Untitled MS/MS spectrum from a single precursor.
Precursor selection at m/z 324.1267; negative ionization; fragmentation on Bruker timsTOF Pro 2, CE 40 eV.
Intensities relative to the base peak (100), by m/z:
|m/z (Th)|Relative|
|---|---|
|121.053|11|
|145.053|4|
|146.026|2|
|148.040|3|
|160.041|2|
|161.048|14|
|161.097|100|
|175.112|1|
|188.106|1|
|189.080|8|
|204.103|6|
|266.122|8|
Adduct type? [M-H]-
For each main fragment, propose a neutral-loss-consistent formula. 266.122 C14H20NO2S-, 204.103 C12H14NO2-, 161.048 C9H7NO2-
Which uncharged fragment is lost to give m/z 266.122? C2H2O2
From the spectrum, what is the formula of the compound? C16H23NO4S
Substructures: carboxylic acid, amide, thioether, benzene ring
Translate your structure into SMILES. CCSC(C(=O)Nc1ccc(OCC(=O)O)cc1C)C(C)C
